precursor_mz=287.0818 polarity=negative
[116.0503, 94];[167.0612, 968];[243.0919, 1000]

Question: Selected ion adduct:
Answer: [M-H]-
Question: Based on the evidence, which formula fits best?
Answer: C18H12N2O2
Question: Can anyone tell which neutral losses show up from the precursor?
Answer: CO2 (carbon dioxide) to 243.0919
Question: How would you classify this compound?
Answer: Organoheterocyclic compounds > Pyrroles > Substituted pyrroles
Question: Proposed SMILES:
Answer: N#CC(=Cc1cn(-c2ccccc2)c2ccccc12)C(=O)O
Question: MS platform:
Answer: Orbitrap ID-X
Question: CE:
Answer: NCE 15/20/60 merged
